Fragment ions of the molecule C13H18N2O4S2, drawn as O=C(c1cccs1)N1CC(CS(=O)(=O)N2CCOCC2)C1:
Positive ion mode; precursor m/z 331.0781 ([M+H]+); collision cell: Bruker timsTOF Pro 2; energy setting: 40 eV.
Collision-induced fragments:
Large | 100.076 [C5H10NO+] 110.991 [C5H3OS+]
Medium | 134.028 [C4H8NO2S+]
Small | 140.017 [C6H6NOS+] 222.081
Ion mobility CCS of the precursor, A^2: 171.1
